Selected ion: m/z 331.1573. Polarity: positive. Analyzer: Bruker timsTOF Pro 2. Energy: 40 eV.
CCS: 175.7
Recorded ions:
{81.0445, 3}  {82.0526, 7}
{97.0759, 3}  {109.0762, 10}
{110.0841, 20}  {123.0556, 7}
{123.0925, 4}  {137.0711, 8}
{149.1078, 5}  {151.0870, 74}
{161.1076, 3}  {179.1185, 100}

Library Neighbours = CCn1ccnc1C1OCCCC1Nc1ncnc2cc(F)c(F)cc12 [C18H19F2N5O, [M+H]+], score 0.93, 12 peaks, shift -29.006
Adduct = [M+H]+
Neutral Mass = 330.1492
Formula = C17H19FN4O2
Precursor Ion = C17H20FN4O2+
Fragments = 179.1185 C10H15N2O+; 151.0870 C8H11N2O+; 149.1078 C9H13N2+; 137.0711 C7H9N2O+; 123.0556 C6H7N2O+; 110.0841 C6H10N2+; 109.0762 C6H9N2+; 82.0526 C4H6N2+
Smiles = c1(NC2CCCOC2c2nccn2CC)nc2cc(F)ccc2o1
